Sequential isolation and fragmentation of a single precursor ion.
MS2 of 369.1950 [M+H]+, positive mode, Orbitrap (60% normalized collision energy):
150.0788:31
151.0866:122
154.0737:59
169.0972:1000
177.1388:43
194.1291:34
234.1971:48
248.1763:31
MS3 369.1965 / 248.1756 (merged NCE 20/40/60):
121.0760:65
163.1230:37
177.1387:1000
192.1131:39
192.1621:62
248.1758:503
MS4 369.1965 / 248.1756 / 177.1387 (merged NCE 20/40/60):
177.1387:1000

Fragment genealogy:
C17H29N4O3S+, minus C3H7NO2S gives C14H22N3O+
1. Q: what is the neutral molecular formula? C17H28N4O3S
2. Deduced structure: CN=S1(=O)CCC2(CC1)CN(C(=O)c1nc[nH]c1C(C)(C)C)CCO2
